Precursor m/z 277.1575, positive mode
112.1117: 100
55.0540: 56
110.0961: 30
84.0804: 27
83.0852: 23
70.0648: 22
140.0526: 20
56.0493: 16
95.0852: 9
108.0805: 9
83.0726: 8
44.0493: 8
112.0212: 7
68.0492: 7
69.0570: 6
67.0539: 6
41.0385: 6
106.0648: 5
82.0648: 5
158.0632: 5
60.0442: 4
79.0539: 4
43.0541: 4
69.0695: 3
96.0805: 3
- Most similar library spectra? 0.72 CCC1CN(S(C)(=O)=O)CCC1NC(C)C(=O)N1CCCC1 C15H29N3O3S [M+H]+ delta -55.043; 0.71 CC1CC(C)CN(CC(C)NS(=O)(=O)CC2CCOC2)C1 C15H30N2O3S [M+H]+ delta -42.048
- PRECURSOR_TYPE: [M+H]+
- Possible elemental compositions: C12H24N2O3S (-2.0 ppm), C10H18F2N6O (-2.9 ppm), C13H25O4P (+4.3 ppm), C20H20O (-4.3 ppm); 8 CHNOPSFCl formulas within 5 ppm
- Give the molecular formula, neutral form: C12H24N2O3S
- double_bond_equivalents: 2
- Assigned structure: CCC1CN(S(=O)(=O)C(C)C)CCC1NC(C)=O
- MS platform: Orbitrap ID-X
- CE: NCE 60%
